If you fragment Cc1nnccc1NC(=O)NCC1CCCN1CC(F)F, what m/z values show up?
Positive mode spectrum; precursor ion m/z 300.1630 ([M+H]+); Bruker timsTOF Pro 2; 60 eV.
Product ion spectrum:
productMz = np.array([65.021,81.046,82.066,92.031,94.047,108.056,110.072,120.062,136.051,148.094])
relInt = np.array([3,10,3,14,6,12,31,16,100,24])
